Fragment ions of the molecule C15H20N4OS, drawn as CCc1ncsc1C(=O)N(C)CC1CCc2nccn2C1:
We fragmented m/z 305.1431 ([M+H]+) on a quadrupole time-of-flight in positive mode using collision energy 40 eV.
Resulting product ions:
81.0450 3 C4H5N2+
85.0110 7
112.0221 5 C5H6NS+
119.0611 4 C7H7N2+
120.0688 5 C7H8N2+
121.0764 5 C7H9N2+
133.0762 3 C8H9N2+
135.0925 35 C8H11N2+
140.0173 100 C6H6NOS+
142.0133 5
305.1429 15 C15H21N4OS+
